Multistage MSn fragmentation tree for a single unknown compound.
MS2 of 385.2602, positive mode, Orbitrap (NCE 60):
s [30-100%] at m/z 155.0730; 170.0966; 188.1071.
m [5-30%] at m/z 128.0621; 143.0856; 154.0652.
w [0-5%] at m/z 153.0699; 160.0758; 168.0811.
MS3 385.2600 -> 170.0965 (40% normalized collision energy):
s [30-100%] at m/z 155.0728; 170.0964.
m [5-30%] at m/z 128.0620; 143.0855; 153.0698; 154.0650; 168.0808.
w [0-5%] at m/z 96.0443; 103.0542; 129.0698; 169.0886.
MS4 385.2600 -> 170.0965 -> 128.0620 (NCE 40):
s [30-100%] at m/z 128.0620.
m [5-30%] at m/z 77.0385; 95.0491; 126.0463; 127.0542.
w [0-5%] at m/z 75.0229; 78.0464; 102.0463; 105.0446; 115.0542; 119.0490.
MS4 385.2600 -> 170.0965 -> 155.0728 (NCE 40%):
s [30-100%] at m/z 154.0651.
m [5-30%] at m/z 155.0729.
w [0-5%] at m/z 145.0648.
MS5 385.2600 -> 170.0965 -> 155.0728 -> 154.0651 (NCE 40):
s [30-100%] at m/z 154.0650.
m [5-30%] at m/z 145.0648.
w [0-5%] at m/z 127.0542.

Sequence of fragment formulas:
C22H33N4O2+ -(C10H21N3O2)-> C12H12N+ -(C2H4N)-> C10H8+
C22H33N4O2+ -(C10H21N3O2)-> C12H12N+ -(CH3)-> C11H9N+ -(H)-> C11H8N+
How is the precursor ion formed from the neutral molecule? [M+H]+
What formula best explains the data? C22H32N4O2
SMILES: Cc1ccc(N2CCCC2)c(C(=O)NC2CCN(C3CCN(C)C3=O)CC2)c1
